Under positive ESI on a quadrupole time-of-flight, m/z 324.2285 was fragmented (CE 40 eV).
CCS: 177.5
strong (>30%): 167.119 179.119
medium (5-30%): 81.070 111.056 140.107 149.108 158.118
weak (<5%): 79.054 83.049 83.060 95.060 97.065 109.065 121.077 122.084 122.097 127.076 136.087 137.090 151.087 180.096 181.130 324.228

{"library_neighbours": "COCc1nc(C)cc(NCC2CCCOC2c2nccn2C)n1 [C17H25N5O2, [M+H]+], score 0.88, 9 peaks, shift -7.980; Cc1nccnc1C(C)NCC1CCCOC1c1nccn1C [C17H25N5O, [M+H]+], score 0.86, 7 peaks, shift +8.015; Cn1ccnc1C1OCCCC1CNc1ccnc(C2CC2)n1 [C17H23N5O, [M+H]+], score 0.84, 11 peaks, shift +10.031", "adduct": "[M+H]+", "formula": "C17H29N3O3", "precursor_ion": "C17H30N3O3+", "smiles": "Cn1ccnc1C1OCCCC1CNCC1(CO)CCOCC1"}
